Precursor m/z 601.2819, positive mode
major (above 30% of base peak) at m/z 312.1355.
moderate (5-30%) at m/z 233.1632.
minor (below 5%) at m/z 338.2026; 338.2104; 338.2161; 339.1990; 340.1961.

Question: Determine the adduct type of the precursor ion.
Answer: [2M+Na]+
Question: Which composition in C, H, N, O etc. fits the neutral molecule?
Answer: C12H23N3O3S
Question: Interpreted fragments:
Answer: 312.1355 C12H23N3NaO3S+, 233.1632 C12H22N2NaO+
Question: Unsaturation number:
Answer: 3
Question: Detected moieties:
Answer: amide; sulfonamide; piperidine
Question: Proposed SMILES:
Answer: NS(=O)(=O)N1CCC(C(=O)N2CCCCCC2)CC1
Question: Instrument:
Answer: Bruker timsTOF Pro 2
Question: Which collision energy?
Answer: 40 eV
Question: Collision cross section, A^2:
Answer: 235.5
